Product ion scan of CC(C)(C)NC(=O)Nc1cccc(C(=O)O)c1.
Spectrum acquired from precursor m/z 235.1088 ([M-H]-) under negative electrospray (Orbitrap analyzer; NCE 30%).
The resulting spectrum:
# ABUNDANT (> 30 %)
92.0501 [C6H6N-], 136.0398 [C7H6NO2-]
# LESS ABUNDANT (5–30 %)
191.1182 [C11H15N2O-]
